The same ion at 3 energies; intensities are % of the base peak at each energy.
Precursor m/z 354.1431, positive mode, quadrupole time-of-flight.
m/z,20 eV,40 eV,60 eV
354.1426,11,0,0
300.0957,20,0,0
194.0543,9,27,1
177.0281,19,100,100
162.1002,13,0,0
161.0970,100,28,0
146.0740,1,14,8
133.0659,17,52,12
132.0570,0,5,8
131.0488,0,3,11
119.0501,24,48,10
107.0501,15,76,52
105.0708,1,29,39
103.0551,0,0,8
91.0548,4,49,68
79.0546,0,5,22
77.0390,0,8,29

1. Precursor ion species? [M+H]+
2. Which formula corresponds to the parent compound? C17H18F3N3O2
3. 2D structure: O=C(NCc1ccccc1OC1CCC1)c1cnn(CC(F)(F)F)c1
